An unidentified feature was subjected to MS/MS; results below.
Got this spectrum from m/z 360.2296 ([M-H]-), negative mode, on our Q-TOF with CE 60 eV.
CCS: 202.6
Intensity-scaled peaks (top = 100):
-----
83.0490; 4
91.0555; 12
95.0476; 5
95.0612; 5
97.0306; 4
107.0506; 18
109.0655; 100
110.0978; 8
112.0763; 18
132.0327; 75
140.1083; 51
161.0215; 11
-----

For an [M-H]- ion, the uncharged species has mass 360.2296 + 1.0073 = 361.2369 Da.
Note: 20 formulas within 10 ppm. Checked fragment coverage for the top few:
C20H31N3O3 +0.9 ppm, 100%
C14H32N7O2P +3.8 ppm, 95%
C16H27N9O +8.4 ppm, 97%
m/z 97.0306 fits C20H31N3O3 (as C5H5O2-) and rules out C16H27N9O.
Record: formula C20H31N3O3; mass accuracy +0.9 ppm; RDBE 7; chosen by fragment support.
Proposed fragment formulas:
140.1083 C8H14NO-, loss of C12H16N2O2
132.0327 C7H4N2O-, loss of C13H26NO2
112.0763 C6H10NO-, loss of C14H20N2O2
110.0978 C7H12N-, loss of C13H18N2O3
109.0655 C7H9O-, loss of C13H21N3O2
107.0506 C7H7O-, loss of C13H23N3O2
91.0555 C7H7-, loss of C13H23N3O3
Each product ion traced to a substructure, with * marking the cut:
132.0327 *C(=O)NCc1cnccc1*
109.0655 *CC(*)C1CCCC1O
Best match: CC(C)(C)c1ccncc1CNC(=O)N1CCOCC1C1CCCC1O [C20H31N3O3]
FYI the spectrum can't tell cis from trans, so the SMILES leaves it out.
